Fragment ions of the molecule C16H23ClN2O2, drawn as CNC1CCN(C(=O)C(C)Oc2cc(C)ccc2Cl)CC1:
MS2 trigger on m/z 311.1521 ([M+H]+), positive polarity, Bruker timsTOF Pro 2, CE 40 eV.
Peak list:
strong (>30%): 169.0425 [C9H10ClO+]
medium (5-30%): 82.0659 [C5H8N+] 83.0736 [C5H9N+] 84.0816 [C5H10N+] 105.0707 [C8H9+] 113.1082 [C6H13N2+] 125.0163 [C7H6Cl+] 133.0660 [C9H9O+] 134.0737 139.1001 [C8H13NO+] 141.0477 [C8H10Cl+]
weak (<5%): 68.0504 [C4H6N+] 70.0657 [C4H8N+] 110.0972 [C7H12N+] 138.0920 [C8H12NO+]
Ion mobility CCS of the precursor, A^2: 169.3
